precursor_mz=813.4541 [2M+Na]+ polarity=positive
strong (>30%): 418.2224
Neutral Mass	395.2321
Formula	C22H29N5O2
Rdbe	11
Instrument	Bruker timsTOF Pro 2
Collision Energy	60 eV
Ccs	282.1
